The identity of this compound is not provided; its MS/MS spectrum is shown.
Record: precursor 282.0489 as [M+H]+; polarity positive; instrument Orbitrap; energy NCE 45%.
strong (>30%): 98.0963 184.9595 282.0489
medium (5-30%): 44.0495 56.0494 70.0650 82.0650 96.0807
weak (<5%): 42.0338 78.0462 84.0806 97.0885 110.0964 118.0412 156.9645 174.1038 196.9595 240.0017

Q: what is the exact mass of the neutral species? 281.0415
Report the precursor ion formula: C13H17BrNO+
How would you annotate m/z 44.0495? C2H6N+
Determine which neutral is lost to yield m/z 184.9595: C6H11N
Formula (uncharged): C13H16BrNO
Degree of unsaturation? 6
What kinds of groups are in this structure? secondary amine; benzene ring; piperidine; aryl bromide
Please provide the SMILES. Brc1ccc2c(c1)CCC1(CCNCC1)O2
